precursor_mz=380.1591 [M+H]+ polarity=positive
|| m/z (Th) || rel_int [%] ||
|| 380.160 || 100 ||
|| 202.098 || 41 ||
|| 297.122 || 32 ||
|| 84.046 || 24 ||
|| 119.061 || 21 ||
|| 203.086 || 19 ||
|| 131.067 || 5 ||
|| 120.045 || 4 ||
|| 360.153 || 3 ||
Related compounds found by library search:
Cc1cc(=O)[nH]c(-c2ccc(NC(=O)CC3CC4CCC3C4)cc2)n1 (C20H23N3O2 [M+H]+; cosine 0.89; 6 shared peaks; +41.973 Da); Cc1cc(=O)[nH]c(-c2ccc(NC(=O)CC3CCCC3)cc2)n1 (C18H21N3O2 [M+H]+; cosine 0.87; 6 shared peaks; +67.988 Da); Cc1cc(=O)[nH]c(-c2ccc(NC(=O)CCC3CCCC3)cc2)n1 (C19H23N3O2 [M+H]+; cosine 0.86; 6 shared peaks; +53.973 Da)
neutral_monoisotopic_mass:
379.1508
Formula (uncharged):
C19H20F3N3O2
Fragment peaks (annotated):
131.067 C7H9F2+, 84.046 C4H6NO+
DBE:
10
Suggested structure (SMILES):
Cc1cc(=O)[nH]c(-c2ccc(NC(=O)C3CCCC(C(F)(F)F)C3)cc2)n1
Which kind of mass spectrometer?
Bruker timsTOF Pro 2
CE:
40 eV
CCS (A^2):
199.6
